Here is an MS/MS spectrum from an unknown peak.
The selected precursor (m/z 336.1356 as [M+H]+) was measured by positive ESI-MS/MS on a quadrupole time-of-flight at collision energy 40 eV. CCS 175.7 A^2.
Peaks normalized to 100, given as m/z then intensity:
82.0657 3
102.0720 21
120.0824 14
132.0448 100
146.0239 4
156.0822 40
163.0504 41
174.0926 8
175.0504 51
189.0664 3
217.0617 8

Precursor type [M+H]+; M(neutral) = 336.1356 - 1.0073 = 335.1283 Da.
formula_candidates=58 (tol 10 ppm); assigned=C16H18FN3O4; error=+0.6 ppm; rdbe=9
Peak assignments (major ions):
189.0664 C10H9N2O2+, loss of C6H10FNO2
175.0504 C9H7N2O2+, loss of C7H12FNO2
174.0926 C8H13FNO2+, loss of C8H6N2O2
163.0504 C8H7N2O2+, loss of C8H12FNO2
156.0822 C8H11FNO+, loss of C8H8N2O3
146.0239 C8H4NO2+, loss of C8H15FN2O2
120.0824 C5H11FNO+, loss of C11H8N2O3
102.0720 C5H9FN+, loss of C11H10N2O4
82.0657 C5H8N+, loss of C11H11FN2O4
Q: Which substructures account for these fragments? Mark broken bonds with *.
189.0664 *CCn1c(=O)[nH]c(=O)c2ccccc21
175.0504 *Cn1c(=O)[nH]c(=O)c2ccccc21
174.0926 *CCC(=O)N1CC(F)CC1CO
163.0504 *n1c(=O)[nH]c(=O)c2ccccc21
What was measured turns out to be O=C(CCn1c(=O)[nH]c(=O)c2ccccc21)N1CC(F)CC1CO, i.e. C16H18FN3O4.
